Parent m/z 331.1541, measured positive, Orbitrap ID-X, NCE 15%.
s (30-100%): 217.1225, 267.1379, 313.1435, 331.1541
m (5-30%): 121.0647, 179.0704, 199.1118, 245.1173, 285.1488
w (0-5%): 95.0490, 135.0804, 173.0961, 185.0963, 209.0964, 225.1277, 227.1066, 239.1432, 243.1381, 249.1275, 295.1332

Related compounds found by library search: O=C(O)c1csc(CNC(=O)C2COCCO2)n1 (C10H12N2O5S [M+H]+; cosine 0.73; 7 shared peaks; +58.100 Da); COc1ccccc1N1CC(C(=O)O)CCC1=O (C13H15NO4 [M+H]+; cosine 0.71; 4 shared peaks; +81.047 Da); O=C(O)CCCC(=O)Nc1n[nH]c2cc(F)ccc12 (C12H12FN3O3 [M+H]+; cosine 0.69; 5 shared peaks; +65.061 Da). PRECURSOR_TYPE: [M+H]+. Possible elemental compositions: C19H22O5 (+0.3 ppm), C11H24ClFN4O4 (-0.6 ppm), C12H22N6O3S (-1.8 ppm); 25 CHNOPSFCl formulas within 5 ppm. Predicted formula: C19H22O5. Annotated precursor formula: C19H23O5+. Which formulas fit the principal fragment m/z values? 313.1435 C19H21O4+, 285.1488 C18H21O3+, 267.1379 C18H19O2+, 245.1173 C15H17O3+, 217.1225 C14H17O2+, 199.1118 C14H15O+, 179.0704 C10H11O3+, 121.0647 C8H9O+. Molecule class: Terpene lactones. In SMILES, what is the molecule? CC1=CC(=O)CC2C1(O)CCC(C)C21CC(c2ccoc2)OC1=O. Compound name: 5'-(furan-3-yl)-4a-hydroxy-4,7-dimethylspiro[5,6,7,8a-tetrahydro-1H-naphthalene-8,3'-oxolane]-2,2'-dione. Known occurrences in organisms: Croton schiedeanus.
